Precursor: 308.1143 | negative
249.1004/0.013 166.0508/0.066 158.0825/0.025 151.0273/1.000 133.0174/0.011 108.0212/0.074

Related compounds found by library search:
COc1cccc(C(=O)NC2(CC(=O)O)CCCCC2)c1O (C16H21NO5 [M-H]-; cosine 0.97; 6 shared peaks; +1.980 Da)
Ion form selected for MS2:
[M-H]-
Empirical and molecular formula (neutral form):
C15H19NO6
MS2 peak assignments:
166.0508 C8H8NO3-, 151.0273 C7H5NO3-, 108.0212 C6H4O2-
What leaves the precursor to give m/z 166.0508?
C7H10O3
Molecular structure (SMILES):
COc1ccc(O)c(C(=O)NCC2(C(=O)O)CCOCC2)c1
Instrument:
Bruker timsTOF Pro 2
Collision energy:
40 eV
Collision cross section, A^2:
171.2
